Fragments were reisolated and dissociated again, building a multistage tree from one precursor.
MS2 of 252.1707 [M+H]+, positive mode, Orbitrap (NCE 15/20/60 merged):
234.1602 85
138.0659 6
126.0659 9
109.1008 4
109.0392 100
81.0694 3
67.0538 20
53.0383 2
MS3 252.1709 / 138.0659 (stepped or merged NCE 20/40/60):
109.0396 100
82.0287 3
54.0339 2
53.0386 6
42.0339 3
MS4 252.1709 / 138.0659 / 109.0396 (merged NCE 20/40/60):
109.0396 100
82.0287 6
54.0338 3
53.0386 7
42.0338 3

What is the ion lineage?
C13H22N3O2+, minus C7H14O gives C6H8N3O+, minus CH3N gives C5H5N2O+
{"formula": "C13H21N3O2", "smiles": "Cn1cc(C(=O)NCC2(O)CCCCCC2)cn1", "name": "N-[(1-hydroxycycloheptyl)methyl]-1-methyl-1H-pyrazole-4-carboxamide"}
